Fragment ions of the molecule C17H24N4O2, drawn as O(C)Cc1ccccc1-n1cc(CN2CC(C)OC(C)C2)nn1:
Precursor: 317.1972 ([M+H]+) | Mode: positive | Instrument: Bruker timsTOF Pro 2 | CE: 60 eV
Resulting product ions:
mz = [77.039, 89.040, 91.055, 98.097, 103.055, 106.066, 110.097, 115.055, 116.050, 117.060, 127.055, 128.052, 128.108, 130.066, 140.050, 142.066, 143.074, 144.082, 158.061, 171.093]
intensity = [144, 179, 523, 67, 135, 73, 79, 999, 181, 345, 106, 270, 277, 889, 138, 364, 523, 722, 54, 128]
ann = ["C6H5+", "C7H5+", "C7H7+", "C6H12N+", "C8H7+", "", "C7H12N+", "", "", "", "", "", "C7H14NO+", "", "", "", "", "", "", ""]
CCS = 178.8
